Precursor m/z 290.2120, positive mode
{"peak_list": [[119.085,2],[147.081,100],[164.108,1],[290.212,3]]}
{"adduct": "[M+H]+", "candidate_formulas": "C11H27N7S (-0.5 ppm), C18H27NO2 (+1.9 ppm), C13H28ClN5 (+4.8 ppm), C11H24FN7O (+7.2 ppm), C15H31NO2S (-9.8 ppm); 6 CHNOPSFCl formulas within 10 ppm", "formula": "C18H27NO2", "fragments": "147.081 C10H11O+", "name": "2,4,6-trimethyl-N-[2-(2-methyloxan-4-yl)ethyl]benzamide", "smiles": "Cc1cc(C)c(C(=O)NCCC2CCOC(C)C2)c(C)c1", "instrument": "Bruker timsTOF Pro 2", "collision_energy": "20 eV", "ccs": "176.1"}
